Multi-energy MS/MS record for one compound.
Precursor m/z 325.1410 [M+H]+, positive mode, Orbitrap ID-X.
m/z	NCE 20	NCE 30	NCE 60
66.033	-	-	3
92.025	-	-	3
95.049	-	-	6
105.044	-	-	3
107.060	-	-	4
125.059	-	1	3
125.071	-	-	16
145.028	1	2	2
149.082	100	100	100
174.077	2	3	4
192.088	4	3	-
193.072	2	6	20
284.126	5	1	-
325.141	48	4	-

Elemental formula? C16H16N6O2. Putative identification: N'-(3-methoxybenzylidene)-5,7-dimethyl[1,2,4]triazolo[1,5-a]pyrimidine-2-carbohydrazide. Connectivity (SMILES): n1c(C(=O)NN=Cc2cccc(OC)c2)nc2nc(C)cc(C)n12.
